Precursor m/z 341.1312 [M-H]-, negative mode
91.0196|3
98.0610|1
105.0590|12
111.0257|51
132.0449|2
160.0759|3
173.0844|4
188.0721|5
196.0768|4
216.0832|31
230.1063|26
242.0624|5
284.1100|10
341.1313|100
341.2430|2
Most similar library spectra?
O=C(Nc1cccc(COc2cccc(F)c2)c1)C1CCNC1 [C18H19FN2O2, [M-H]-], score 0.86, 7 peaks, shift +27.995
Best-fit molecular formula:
C19H19FN2O3
Precursor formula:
C19H18FN2O3-
Structure, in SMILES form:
O=C(NC)C1(C(=O)Nc2cccc(COc3cccc(F)c3)c2)CC1
Name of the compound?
N1-{3-[(3-fluorophenoxy)methyl]phenyl}-N'1-methylcyclopropane-1,1-dicarboxamide
Which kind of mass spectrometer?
Bruker timsTOF Pro 2
Which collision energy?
stepped 20/40/60 eV
Collision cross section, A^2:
190.0
